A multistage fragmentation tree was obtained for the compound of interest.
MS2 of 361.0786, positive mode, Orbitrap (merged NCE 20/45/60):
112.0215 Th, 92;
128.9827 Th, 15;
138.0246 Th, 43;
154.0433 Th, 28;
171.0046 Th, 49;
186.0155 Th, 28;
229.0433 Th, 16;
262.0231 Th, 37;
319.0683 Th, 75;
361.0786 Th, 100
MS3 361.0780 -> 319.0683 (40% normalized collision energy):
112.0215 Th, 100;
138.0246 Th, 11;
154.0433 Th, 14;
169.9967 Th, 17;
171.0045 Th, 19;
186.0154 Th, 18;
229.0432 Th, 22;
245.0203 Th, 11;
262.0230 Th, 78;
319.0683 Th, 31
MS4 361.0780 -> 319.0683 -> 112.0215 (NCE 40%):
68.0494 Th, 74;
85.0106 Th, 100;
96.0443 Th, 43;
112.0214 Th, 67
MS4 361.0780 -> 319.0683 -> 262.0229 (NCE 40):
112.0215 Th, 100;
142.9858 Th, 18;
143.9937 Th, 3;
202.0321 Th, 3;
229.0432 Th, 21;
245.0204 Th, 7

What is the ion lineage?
C16H17N4O2S2+ -(C2H2O)-> C14H15N4OS2+
By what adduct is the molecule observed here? [M+H]+. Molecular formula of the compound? C16H16N4O2S2. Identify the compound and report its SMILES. c1(-c2csc(Nc3ccccc3OC)n2)sc(NC(C)=O)nc1C.
